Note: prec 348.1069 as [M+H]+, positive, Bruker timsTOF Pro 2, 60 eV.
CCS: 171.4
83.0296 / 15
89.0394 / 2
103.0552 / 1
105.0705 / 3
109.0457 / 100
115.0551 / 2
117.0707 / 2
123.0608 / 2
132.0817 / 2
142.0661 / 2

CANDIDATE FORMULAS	C10H20ClF2N5O2S (+0.6 ppm), C18H18FNO3S (+1.4 ppm), C10H17N7O5S (-4.5 ppm), C12H19Cl2N7O (-9.2 ppm); 84 CHNOPSFCl formulas within 10 ppm
FORMULA	C18H18FNO3S
PRECURSOR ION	C18H19FNO3S+
RDBE	10
GROUPS	amide; sulfone; benzene ring; aryl fluoride
SMILES	O=C(CS(=O)(=O)Cc1ccc(F)cc1)N1CCc2ccccc2C1
NAME	2-[(4-fluorophenyl)methanesulfonyl]-1-(1,2,3,4-tetrahydroisoquinolin-2-yl)ethan-1-one
